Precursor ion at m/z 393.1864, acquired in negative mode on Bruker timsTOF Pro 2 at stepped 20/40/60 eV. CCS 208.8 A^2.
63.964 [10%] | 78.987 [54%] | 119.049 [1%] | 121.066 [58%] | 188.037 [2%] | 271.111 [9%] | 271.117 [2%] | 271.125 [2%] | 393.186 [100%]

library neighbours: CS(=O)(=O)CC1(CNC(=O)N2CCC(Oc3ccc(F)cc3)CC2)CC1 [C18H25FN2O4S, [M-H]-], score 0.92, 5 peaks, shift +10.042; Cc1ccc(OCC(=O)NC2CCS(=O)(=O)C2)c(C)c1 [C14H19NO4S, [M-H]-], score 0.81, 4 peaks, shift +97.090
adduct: [M-H]-
candidate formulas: C20H30N2O4S (+2.7 ppm), C22H28F2O4 (-4.8 ppm), C20H33F3S2 (-9.9 ppm); 84 CHNOPSFCl formulas within 10 ppm
formula: C20H30N2O4S
fragments: 271.111 C12H19N2O3S-, 121.066 C8H9O-, 78.987 CH3O2S-, 63.964 O2S-
smiles: Cc1ccc(OC2CCN(C(=O)NCC3(CS(C)(=O)=O)CC3)CC2)cc1C
